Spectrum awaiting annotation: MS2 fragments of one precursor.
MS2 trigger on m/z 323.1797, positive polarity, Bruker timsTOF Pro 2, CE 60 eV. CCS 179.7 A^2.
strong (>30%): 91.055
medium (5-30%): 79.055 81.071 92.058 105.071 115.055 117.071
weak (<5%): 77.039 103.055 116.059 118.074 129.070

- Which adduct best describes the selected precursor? [M+H]+
- Monoisotopic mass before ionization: 322.1715
- Propose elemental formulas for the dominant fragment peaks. 117.071 C9H9+, 115.055 C9H7+, 105.071 C8H9+, 91.055 C7H7+, 81.071 C6H9+, 79.055 C6H7+
- Looking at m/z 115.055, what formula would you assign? C9H7+
- Neutral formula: C17H26N2O2S
- Can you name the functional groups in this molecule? secondary amine; sulfonamide; benzene ring
- Putative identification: N-[(1-methanesulfonylazetidin-3-yl)methyl]-3-methyl-3-phenylcyclopentan-1-amine
- Assigned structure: c1cccc(C2(C)CCC(NCC3CN(S(C)(=O)=O)C3)C2)c1
